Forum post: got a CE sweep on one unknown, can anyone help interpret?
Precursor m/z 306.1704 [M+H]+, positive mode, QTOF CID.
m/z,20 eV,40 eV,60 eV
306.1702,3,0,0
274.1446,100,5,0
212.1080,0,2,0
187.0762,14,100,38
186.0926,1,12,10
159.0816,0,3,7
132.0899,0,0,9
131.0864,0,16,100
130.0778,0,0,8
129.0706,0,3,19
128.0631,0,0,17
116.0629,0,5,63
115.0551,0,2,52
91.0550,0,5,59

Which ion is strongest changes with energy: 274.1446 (C16H20NO3+) at the low end, 131.0864 (C10H11+) at the high end.
FRAGMENTS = 274.1446 C16H20NO3+; 187.0762 C12H11O2+; 186.0926 C12H12NO+; 131.0864 C10H11+; 129.0706 C10H9+; 128.0631 C10H8+; 116.0629 C9H8+; 115.0551 C9H7+
FORMULA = C17H23NO4
SMILES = COCC(COC)NC(=O)c1oc2c(C)ccc(C)c2c1C
